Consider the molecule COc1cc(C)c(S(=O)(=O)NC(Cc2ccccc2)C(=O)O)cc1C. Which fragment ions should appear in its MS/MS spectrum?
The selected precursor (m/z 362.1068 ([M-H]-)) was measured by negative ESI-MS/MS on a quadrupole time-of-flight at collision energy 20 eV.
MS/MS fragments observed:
147.046 48 C9H7O2-
199.043 946 C9H11O3S-
214.055 180 C9H12NO3S-
362.107 999 C18H20NO5S-
CCS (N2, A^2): 187.1
